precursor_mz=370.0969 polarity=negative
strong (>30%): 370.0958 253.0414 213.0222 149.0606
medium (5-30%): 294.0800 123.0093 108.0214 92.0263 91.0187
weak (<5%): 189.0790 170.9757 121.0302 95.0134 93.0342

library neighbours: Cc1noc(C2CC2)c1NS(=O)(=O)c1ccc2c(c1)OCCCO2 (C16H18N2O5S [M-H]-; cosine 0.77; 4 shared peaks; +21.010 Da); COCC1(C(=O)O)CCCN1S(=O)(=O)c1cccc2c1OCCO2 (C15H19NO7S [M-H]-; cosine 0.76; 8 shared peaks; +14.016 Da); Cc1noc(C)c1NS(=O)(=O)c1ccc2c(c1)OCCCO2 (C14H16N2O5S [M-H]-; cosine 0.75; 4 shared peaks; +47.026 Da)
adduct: [M-H]-
formula: C16H21NO7S
precursor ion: C16H20NO7S-
smiles: COCC1(C(=O)O)CCCN1S(=O)(=O)c1cccc2c1OCCCO2
name: 1-(3,4-dihydro-2H-1,5-benzodioxepine-6-sulfonyl)-2-(methoxymethyl)pyrrolidine-2-carboxylic acid
instrument: Bruker timsTOF Pro 2
collision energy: 20/40/60 eV combined
ccs: 175.4
